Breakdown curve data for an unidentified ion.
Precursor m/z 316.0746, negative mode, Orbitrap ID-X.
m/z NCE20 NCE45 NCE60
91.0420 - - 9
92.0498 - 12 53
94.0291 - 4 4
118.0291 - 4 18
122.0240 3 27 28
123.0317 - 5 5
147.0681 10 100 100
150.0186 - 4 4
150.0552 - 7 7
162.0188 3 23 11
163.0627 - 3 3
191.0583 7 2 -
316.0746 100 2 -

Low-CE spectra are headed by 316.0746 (C17H15ClNO3-); high-CE spectra are headed by 147.0681 (C9H9NO-).
ADDUCT	[M-H]-
FORMULA	C17H16ClNO3
SMILES	CCC(=O)Nc1ccc(C(=O)OCc2ccccc2Cl)cc1
